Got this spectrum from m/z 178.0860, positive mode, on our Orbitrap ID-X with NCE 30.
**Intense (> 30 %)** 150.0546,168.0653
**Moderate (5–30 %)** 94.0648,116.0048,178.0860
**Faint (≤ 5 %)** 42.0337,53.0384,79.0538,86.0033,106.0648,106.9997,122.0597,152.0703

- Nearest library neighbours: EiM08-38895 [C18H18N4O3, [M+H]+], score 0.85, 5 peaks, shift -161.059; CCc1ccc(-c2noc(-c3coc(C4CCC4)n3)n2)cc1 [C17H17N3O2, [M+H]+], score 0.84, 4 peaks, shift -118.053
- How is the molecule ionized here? [M+H-H2O]+
- Neutral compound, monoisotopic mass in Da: 195.0895
- What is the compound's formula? C10H13NO3
- Functional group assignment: carboxylic acid, pyridine
- Structure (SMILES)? CCn1c(C)cc(C)c(C(=O)O)c1=O
